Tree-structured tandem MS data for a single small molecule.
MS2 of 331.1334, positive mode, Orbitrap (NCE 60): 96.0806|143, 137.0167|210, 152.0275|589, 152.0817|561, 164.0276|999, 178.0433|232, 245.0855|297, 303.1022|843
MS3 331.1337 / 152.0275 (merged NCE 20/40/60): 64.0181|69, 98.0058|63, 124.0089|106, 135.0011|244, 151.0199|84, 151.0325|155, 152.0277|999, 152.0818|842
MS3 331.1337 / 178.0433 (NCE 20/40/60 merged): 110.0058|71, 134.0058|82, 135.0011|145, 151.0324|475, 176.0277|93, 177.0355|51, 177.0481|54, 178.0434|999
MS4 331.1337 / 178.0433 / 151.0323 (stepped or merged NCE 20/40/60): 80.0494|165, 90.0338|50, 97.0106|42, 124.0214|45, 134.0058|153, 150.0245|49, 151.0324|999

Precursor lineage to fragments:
C15H19N6OS+, minus C9H13N3O gives C6H6N3S+
C15H19N6OS+, minus C7H11N3O gives C8H8N3S+, minus CHN gives C7H7N2S+
Q: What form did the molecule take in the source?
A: [M+H]+
Q: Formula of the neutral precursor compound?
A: C15H18N6OS
Q: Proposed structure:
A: CCn1c(C2CCN(c3ncnc4ccsc34)CC2)n[nH]c1=O
